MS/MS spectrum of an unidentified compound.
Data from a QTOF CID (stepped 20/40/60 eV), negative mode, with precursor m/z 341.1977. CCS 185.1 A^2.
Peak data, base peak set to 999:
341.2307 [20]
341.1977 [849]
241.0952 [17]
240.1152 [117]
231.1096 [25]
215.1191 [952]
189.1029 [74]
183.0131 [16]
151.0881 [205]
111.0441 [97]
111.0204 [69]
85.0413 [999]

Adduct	[M-H]-
Neutral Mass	342.2056
Precursor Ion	C19H25N4O2-
Formula	C19H26N4O2
Groups	urea; benzene ring
Smiles	CC(NC(=O)NC1CC(c2ccccc2)C1)c1nc(C(C)(C)C)no1
Name	1-[1-(3-tert-butyl-1,2,4-oxadiazol-5-yl)ethyl]-3-[(1r,3r)-3-phenylcyclobutyl]urea
